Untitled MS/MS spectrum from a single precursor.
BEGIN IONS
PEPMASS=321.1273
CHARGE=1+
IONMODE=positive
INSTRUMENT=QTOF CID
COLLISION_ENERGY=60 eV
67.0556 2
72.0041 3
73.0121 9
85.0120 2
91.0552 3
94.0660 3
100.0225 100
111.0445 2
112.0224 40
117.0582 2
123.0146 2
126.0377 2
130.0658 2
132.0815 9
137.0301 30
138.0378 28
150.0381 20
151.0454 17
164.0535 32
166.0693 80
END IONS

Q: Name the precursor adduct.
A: [M+H]+
Q: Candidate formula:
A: C16H20N2O3S
Q: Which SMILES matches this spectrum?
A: c1cc(COC)oc1C(=O)NC1(c2nc(C)cs2)CCCC1
